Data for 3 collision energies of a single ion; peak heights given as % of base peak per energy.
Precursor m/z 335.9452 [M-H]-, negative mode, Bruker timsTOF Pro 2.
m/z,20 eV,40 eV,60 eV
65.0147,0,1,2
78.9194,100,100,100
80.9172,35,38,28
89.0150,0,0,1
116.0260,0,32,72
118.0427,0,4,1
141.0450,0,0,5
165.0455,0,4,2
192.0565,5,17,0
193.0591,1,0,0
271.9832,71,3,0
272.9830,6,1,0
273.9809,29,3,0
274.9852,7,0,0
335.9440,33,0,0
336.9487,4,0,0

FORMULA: C12H8BrN3O2S
SMILES: N#Cc1cccnc1NS(=O)(=O)c1ccccc1Br
